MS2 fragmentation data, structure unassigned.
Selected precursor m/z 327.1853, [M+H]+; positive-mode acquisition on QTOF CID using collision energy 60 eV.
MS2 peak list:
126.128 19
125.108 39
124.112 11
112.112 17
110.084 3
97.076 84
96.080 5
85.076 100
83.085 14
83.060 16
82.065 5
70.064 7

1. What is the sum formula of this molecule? C15H26N4O2S
2. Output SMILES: Cc1cnn(C)c1S(=O)(=O)N1CCN(C2CCCCC2)CC1
3. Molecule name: 1-cyclohexyl-4-[(1,4-dimethyl-1H-pyrazol-5-yl)sulfonyl]piperazine
